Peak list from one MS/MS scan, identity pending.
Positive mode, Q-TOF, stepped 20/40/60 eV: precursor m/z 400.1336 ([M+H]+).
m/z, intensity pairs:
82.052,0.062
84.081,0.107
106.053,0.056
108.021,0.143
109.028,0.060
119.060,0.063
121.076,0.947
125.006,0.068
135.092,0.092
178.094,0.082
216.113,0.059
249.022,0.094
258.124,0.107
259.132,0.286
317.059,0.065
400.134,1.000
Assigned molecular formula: C20H21N3O4S. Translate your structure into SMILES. O=C(c1ccc(CS(=O)(=O)c2ccccc2)o1)N1CCCCC1c1ncc[nH]1.
